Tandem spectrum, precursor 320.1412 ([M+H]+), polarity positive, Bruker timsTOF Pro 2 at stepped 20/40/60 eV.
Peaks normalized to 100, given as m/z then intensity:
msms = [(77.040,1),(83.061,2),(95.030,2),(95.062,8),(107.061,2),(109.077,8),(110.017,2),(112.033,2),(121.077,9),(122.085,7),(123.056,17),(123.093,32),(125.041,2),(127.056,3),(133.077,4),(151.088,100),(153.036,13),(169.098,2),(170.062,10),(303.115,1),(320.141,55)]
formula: C16H18FN3O3
name: 2-fluoro-3-methoxy-N-[3-(4-methyl-1H-imidazol-2-yl)oxolan-3-yl]benzamide
smiles: COc1cccc(C(=O)NC2(c3nc(C)c[nH]3)CCOC2)c1F
